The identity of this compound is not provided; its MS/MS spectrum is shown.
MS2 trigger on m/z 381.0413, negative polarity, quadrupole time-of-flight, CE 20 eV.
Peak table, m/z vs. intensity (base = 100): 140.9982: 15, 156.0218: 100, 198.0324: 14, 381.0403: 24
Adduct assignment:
[M-H]-
Anyone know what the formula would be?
C17H16Cl2N2O4
Propose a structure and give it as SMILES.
COc1ccc(NC(=O)CC(=O)Nc2ccc(OC)c(Cl)c2)cc1Cl
